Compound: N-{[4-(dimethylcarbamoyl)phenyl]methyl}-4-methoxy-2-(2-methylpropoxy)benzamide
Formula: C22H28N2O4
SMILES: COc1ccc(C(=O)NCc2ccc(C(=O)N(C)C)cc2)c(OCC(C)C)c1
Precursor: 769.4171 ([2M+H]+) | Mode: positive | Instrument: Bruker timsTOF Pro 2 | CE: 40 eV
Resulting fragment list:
mz: 151.040,162.093,179.119,207.102,312.123,329.150,385.213
Int.: 22,3,13,17,3,32,100
label: C8H7O3+,C10H12NO+,C10H15N2O+,C12H15O3+,C18H18NO4+,C18H21N2O4+,C22H29N2O4+
Collision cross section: 275.1
